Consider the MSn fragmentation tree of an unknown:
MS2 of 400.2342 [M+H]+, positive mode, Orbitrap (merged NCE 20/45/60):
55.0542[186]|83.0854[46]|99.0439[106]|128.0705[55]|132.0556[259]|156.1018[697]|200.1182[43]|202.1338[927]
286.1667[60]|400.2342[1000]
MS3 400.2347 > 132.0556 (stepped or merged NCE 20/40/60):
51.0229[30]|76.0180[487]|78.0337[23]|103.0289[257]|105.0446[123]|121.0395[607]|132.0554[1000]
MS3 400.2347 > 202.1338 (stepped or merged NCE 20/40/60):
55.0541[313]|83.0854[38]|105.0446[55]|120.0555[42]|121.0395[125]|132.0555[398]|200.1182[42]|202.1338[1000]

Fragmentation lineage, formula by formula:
C21H30N5O3+ -(C14H24N2O3)-> C7H6N3+
Formula: C21H29N5O3
Class: Organoheterocyclic compounds / Azaspirodecane derivatives
Smiles: CC1CCCN(c2ccc(-c3noc(CN4CCC5(CC4)OCCO5)n3)cn2)C1
